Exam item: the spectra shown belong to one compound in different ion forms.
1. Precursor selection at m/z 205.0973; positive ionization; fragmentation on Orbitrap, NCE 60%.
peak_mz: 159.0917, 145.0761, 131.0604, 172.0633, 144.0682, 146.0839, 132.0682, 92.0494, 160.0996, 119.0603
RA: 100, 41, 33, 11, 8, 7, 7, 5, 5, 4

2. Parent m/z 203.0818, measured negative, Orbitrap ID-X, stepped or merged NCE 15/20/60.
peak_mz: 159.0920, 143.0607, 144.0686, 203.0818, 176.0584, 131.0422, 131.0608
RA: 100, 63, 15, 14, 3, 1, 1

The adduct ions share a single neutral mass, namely 204.0900 from 205.0973 as [M+H]+; 204.0891 from 203.0818 as [M-H]-.
1. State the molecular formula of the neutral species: C11H12N2O2
2. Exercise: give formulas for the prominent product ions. from the [M-H]- precursor, 176.0584 C9H8N2O2-, 159.0920 C10H11N2-, 144.0686 C9H8N2-, 143.0607 C9H7N2-
3. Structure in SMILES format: C(C(=O)O)n1c(CC)nc2ccccc21
